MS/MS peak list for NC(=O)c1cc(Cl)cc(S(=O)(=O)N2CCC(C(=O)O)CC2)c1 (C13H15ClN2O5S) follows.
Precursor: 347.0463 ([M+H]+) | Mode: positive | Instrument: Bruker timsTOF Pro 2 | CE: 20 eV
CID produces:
<pre>
217.9679: 20 = C7H5ClNO3S+
246.9943: 285 = C8H8ClN2O3S+
301.0413: 999 = C12H14ClN2O3S+
329.0359: 255 = C13H14ClN2O4S+
347.0462: 24 = C13H16ClN2O5S+
</pre>
